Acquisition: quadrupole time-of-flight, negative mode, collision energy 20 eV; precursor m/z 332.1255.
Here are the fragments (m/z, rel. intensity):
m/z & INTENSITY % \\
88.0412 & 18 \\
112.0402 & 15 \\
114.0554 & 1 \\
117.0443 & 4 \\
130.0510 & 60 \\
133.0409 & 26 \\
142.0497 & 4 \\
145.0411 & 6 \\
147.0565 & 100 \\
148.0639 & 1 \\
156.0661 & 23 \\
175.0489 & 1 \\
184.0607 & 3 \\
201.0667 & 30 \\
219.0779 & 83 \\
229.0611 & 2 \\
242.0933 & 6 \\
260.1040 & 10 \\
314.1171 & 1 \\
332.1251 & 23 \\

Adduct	[M-H]-
Candidate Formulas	C16H19N3O5 (+0.9 ppm), C13H20FN3O6 (-2.5 ppm), C20H19N3S (+8.4 ppm), C13H23N3O5S (-9.2 ppm); 55 CHNOPSFCl formulas within 10 ppm
Formula	C16H19N3O5
Fragments	219.0779 C11H11N2O3-, 201.0667 C11H9N2O2-, 156.0661 C7H10NO3-, 147.0565 C8H7N2O-, 133.0409 C7H5N2O-, 130.0510 C5H8NO3-, 112.0402 C5H6NO2-, 88.0412 C3H6NO2-
Smiles	C(C)(OC(=O)C(C)NC(C)=O)C(=O)N1CC(=O)Nc2ccccc21
